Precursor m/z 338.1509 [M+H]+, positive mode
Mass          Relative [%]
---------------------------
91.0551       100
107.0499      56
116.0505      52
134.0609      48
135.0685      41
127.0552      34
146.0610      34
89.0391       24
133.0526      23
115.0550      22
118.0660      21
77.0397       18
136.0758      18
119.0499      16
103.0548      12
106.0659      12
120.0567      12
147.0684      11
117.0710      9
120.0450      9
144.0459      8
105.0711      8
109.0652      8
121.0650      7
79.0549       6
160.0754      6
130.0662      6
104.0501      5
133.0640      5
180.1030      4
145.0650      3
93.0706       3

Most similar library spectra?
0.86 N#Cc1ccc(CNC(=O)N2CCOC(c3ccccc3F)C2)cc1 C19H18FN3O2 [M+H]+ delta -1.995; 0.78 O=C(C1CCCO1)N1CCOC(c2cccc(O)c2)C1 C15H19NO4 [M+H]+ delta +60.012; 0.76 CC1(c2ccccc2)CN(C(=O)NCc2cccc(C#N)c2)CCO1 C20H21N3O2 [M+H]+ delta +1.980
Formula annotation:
C19H19N3O3
Which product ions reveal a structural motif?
91.0551 = benzyl/tropylium, 77.0397 = phenyl
Structure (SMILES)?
N#Cc1cccc(CNC(=O)N2CCOC(c3cccc(O)c3)C2)c1
Instrument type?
Bruker timsTOF Pro 2
Collision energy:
60 eV
Collision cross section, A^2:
175.4
